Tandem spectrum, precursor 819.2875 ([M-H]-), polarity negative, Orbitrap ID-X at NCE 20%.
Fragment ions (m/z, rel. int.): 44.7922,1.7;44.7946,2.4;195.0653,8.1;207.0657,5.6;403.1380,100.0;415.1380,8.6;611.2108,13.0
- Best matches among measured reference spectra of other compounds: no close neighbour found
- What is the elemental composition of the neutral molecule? C43H48O16
- Output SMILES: CCCC(=O)c1c(O)c(CC2=C(O)C(C)(C)C(=O)C(C(C)=O)=C2O)c(O)c(Cc2c(O)c(CC3=C(O)C(C)(C)C(=O)C(C(C)=O)=C3O)c(O)c(C(=O)CCC)c2O)c1O
- So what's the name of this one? Dryocrassin ABBA
